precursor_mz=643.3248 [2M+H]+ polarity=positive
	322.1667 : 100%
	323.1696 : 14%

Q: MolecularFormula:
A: C18H19N5O
Q: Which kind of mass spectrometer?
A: Bruker timsTOF Pro 2
Q: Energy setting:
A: 20 eV
Q: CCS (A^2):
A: 233.4
